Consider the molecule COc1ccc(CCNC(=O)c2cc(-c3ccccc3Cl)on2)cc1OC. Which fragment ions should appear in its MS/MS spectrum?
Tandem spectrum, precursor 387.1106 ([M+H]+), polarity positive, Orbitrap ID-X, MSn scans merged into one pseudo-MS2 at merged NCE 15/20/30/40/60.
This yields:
77.0385 <12> = C6H5+
79.0541 <13> = C6H7+
91.0541 <21> = C7H7+
105.0697 <11> = C8H9+
135.0440 <12> = C8H7O2+
150.0674 <29>
165.0909 <100> = C10H13O2+
387.1108 <11> = C20H20ClN2O4+
